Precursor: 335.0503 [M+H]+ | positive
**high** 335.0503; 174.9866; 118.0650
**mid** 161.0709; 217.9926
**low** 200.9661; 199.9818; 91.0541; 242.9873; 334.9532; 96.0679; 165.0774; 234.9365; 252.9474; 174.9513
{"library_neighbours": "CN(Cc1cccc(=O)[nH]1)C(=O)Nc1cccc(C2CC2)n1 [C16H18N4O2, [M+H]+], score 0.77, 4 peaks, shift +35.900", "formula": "C14H15BrN4O", "diagnostic_ions": "91.0541 = benzyl/tropylium", "groups": "amide, benzene ring, pyrazole, aryl bromide", "smiles": "Cc1ccccc1C=NNC(=O)c1c(Br)c(C)nn1C", "instrument": "Orbitrap ID-X", "collision_energy": "NCE 20"}
